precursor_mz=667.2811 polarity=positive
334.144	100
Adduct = [2M+H]+
Formula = C21H19NO3
Fragments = 334.144 C21H20NO3+
Instrument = Bruker timsTOF Pro 2
Collision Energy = 40 eV
Ccs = 243.2
